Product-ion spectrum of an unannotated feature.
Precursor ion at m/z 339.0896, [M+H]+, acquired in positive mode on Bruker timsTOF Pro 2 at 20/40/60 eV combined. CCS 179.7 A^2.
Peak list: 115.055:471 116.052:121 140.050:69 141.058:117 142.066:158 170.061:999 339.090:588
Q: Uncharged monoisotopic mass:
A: 338.0822
Q: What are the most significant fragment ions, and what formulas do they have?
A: 170.061 C11H8NO+, 142.066 C10H8N+, 115.055 C9H7+
Q: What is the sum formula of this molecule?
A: C19H15ClN2O2
Q: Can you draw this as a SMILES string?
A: N#CC1(c2ccc(C(=O)N3CCOc4ccc(Cl)cc43)cc2)CC1
